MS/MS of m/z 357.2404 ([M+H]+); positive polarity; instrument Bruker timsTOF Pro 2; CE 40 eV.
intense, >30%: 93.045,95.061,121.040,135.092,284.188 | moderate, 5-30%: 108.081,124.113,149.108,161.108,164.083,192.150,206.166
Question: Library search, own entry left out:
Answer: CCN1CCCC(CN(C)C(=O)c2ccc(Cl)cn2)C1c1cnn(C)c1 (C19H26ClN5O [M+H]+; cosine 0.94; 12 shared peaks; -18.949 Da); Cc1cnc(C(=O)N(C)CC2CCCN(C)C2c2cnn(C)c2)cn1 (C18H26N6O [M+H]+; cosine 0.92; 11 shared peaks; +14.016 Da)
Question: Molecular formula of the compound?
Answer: C19H28N6O
Question: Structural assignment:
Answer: CCN1CCCC(CN(C)C(=O)c2cnc(C)cn2)C1c1cnn(C)c1
Question: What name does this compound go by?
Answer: N-{[(2R,3S)-1-ethyl-2-(1-methyl-1H-pyrazol-4-yl)piperidin-3-yl]methyl}-N,5-dimethylpyrazine-2-carboxamide
